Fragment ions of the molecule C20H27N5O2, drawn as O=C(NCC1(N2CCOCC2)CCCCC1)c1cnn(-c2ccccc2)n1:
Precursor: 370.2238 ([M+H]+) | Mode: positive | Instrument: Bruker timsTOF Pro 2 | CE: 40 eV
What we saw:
+++, above 30% of base peak:
172.051
++, 5-30%:
88.076	95.086	189.078
+, below 5%:
67.055	201.078	283.156
CCS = 193.6
